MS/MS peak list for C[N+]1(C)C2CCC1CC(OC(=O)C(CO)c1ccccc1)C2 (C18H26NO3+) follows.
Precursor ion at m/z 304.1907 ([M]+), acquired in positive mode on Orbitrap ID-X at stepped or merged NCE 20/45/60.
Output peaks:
46.0650	9
67.0540	5
71.0728	4
91.0540	9
93.0696	31
95.0853	7
138.1275	100
304.1911	55
